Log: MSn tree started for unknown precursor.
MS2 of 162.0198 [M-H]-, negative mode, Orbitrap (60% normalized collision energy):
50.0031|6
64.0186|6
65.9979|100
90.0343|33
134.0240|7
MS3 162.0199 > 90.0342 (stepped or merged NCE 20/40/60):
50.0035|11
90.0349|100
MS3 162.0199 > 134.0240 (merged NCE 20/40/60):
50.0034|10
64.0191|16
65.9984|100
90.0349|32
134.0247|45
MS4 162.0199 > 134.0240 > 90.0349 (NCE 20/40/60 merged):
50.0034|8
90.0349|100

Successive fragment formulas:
C8H4NO3- -(C2O3)-> C6H4N-
C8H4NO3- -(CO)-> C7H4NO2- -(CO2)-> C6H4N-
1. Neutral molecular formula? C8H5NO3
2. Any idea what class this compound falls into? Organoheterocyclic compounds / Indoles and derivatives
3. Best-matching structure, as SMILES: O=C1Nc2cc(O)ccc2C1=O
